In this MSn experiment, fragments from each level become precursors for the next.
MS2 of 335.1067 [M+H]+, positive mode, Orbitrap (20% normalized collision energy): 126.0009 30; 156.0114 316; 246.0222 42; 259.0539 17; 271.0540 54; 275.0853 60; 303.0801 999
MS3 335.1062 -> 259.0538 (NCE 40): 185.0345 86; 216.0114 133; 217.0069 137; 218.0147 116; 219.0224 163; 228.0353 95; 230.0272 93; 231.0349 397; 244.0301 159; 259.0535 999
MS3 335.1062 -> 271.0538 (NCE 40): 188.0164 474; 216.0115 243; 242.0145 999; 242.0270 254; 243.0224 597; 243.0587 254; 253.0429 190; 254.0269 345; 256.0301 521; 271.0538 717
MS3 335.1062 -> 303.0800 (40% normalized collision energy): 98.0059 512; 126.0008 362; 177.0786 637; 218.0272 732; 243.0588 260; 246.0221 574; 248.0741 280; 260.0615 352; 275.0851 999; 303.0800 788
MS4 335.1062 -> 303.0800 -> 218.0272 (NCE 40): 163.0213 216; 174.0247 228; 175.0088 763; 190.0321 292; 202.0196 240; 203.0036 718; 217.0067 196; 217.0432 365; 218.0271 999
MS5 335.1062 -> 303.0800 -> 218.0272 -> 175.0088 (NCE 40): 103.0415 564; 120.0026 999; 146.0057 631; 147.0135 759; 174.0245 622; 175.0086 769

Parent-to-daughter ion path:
C16H19N2O4S+ -(C3H8O2)-> C13H11N2O2S+
C16H19N2O4S+ -(C2H8O2)-> C14H11N2O2S+
C16H19N2O4S+ -(CH4O)-> C15H15N2O3S+
formula	C16H18N2O4S
smiles	n1csc(C(=O)N2CC(C)Oc3ccc(OC)cc32)c1COC
